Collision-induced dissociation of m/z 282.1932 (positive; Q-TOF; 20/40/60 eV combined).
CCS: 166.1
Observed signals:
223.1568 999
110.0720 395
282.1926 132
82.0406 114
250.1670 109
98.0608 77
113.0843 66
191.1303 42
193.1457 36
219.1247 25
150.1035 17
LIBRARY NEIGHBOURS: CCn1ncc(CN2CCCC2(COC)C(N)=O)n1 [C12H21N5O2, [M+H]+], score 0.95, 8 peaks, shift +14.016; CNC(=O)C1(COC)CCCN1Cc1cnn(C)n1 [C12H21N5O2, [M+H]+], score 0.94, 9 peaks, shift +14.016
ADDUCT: [M+H]+
CANDIDATE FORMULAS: C13H23N5O2 (+2.7 ppm), C12H28ClN3O2 (-3.8 ppm), C8H24ClN9 (+5.7 ppm); 7 CHNOPSFCl formulas within 10 ppm
FORMULA: C13H23N5O2
FRAGMENTS: 250.1670 C12H20N5O+; 223.1568 C11H19N4O+; 193.1457 C10H17N4+; 191.1303 C10H15N4+; 110.0720 C5H8N3+; 98.0608 C5H8NO+; 82.0406 C3H4N3+
SMILES: CCn1ncc(CN2CCCC2(COC)C(=O)NC)n1
